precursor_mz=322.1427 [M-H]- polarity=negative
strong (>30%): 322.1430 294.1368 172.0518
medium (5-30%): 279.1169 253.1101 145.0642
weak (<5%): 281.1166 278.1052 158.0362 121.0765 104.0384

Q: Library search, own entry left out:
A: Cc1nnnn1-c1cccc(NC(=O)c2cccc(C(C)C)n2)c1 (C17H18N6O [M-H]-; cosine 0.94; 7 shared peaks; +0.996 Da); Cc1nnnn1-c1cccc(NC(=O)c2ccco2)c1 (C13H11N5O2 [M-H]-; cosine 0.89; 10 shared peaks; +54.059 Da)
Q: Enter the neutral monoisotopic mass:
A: 323.1495
Q: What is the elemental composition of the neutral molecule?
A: C16H17N7O
Q: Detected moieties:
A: amide, benzene ring, pyridine
Q: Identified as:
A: 6-(dimethylamino)-N-[3-(5-methyl-1H-1,2,3,4-tetrazol-1-yl)phenyl]pyridine-3-carboxamide
Q: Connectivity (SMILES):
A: Cc1nnnn1-c1cccc(NC(=O)c2ccc(N(C)C)nc2)c1
Q: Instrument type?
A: Bruker timsTOF Pro 2
Q: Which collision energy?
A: 20 eV
Q: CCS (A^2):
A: 183.3
